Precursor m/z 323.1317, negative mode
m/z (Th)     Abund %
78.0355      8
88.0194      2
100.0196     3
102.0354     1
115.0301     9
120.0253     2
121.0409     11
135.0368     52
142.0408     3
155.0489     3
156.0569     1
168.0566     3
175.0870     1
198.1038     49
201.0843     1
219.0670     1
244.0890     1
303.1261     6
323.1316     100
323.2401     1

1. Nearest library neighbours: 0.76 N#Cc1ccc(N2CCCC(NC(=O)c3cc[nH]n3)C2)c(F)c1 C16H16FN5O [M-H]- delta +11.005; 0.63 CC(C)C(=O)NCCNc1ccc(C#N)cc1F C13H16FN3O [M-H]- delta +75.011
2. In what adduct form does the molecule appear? [M-H]-
3. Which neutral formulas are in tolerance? C18H17FN4O (+1.0 ppm), C16H22FN2O2P (-4.1 ppm), C15H23F3O2S (+5.8 ppm), C12H19F3N4O3 (-6.0 ppm), C13H23F2N2O3P (-7.6 ppm); 46 CHNOPSFCl formulas within 10 ppm
4. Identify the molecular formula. C18H17FN4O
5. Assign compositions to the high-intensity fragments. 303.1261 C18H15N4O-, 198.1038 C12H12N3-, 135.0368 C7H4FN2-, 121.0409 C6H5N2O-, 115.0301 C7H3N2-
6. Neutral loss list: FH (hydrogen fluoride) to 303.1261
7. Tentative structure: N#Cc1ccc(N2CCCC(NC(=O)c3cccnc3)C2)c(F)c1
8. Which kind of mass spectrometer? Bruker timsTOF Pro 2
9. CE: 20/40/60 eV combined
10. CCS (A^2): 178.5
